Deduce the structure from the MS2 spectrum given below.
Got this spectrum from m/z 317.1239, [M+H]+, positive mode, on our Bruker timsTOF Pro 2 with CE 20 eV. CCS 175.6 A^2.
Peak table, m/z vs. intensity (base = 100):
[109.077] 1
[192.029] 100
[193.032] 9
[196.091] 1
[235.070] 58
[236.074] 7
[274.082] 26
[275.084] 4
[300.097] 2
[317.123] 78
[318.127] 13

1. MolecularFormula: C16H17FN4S
2. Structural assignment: Cc1cnn(CCNCc2csc(-c3ccc(F)cc3)n2)c1
